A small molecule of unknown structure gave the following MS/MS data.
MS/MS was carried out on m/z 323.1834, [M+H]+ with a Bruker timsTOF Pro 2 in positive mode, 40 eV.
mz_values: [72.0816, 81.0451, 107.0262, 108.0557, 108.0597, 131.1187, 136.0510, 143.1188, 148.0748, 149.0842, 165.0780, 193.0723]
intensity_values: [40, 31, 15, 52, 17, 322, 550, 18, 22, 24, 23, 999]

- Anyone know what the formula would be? C14H22N6O3
- SMILES: O=c1c2nc(CN(C)CC(=O)NC(C)C)[nH]c2n(C)c(=O)n1C
